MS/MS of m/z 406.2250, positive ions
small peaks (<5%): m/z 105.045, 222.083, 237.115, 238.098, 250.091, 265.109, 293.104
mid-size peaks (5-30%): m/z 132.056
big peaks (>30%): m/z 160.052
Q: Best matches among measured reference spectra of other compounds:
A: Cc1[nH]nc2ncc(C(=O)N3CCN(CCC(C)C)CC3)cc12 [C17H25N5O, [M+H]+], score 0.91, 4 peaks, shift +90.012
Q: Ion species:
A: [M+H]+
Q: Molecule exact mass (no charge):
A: 405.2165
Q: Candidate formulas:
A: C22H32ClN3O2 (-1.4 ppm), C23H27N5O2 (+3.1 ppm), C23H35NOS2 (+4.2 ppm), C15H34F2N3O5P (-6.6 ppm), C21H26F3N5 (+9.1 ppm); 67 CHNOPSFCl formulas within 10 ppm
Q: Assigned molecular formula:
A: C23H27N5O2
Q: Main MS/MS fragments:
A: 293.104 C16H13N4O2+; 160.052 C8H6N3O+; 132.056 C7H6N3+
Q: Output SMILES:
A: Cc1ccc(C(=O)N2CC(C)CC(C)C2)cc1NC(=O)c1cnc2c(cnn2C)c1
Q: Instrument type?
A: Bruker timsTOF Pro 2
Q: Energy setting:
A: 60 eV
Q: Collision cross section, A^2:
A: 208.4
